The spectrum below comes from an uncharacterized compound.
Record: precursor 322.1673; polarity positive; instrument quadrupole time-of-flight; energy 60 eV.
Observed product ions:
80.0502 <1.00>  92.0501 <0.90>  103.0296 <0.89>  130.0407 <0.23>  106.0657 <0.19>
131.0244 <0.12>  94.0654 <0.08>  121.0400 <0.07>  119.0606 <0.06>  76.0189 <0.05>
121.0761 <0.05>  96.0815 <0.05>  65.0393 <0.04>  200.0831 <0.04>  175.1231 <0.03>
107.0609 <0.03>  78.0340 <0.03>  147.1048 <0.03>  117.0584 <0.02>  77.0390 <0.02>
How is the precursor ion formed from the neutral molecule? [M+H]+
What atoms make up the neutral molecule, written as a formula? C18H19N5O
Propose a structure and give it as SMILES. N#Cc1ccnc(C(=O)NC2CCN(Cc3ccncc3)CC2)c1
